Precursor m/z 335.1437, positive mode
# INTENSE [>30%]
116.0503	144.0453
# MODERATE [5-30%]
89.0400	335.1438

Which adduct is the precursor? [M+H]+. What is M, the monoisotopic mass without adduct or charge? 334.1351. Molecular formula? C17H22N2O3S. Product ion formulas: 144.0453 C9H6NO+, 116.0503 C8H6N+. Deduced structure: CN(C(=O)c1cccc2cc[nH]c12)C1CCCCC1S(C)(=O)=O. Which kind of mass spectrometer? Bruker timsTOF Pro 2. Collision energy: 20/40/60 eV combined. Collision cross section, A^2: 174.0.
